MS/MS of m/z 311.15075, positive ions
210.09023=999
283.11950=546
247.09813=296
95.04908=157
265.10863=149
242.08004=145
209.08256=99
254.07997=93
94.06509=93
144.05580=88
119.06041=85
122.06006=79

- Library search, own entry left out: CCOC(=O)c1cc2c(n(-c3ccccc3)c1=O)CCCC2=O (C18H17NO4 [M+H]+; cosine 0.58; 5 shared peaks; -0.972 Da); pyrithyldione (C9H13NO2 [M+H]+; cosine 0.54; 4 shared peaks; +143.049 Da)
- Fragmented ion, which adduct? [M+H]+
- what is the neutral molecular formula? C17H18N4O2
- Elemental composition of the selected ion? C17H19N4O2+
- Fragment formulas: 283.11950 C15H15N4O2+; 265.10863 C15H13N4O+; 254.07997 C13H10N4O2+; 247.09813 C15H11N4+; 209.08256 C12H9N4+
- Compound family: Azoles / Triazoles
- Putative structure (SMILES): CCCc1c(C(=O)OCC)cnc2nc(-c3ccccc3)nn12
- MS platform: Orbitrap ID-X
- CE: NCE 60%
